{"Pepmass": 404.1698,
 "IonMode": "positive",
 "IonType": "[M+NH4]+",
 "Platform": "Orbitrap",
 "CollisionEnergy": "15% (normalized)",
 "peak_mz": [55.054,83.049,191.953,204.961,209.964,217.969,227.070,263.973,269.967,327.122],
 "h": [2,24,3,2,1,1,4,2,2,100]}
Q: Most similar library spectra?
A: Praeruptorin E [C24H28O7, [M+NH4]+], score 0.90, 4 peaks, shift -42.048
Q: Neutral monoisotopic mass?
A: 386.1366
Q: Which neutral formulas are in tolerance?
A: C13H26N2O9S (+0.2 ppm), C21H22O7 (-1.5 ppm), C17H27ClN4S2 (-1.5 ppm), C12H24F2N6O2S2 (-2.7 ppm), C18H22N6S2 (+3.2 ppm); 69 CHNOPSFCl formulas within 5 ppm
Q: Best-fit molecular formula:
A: C21H22O7
Q: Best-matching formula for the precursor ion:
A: C21H26NO7+
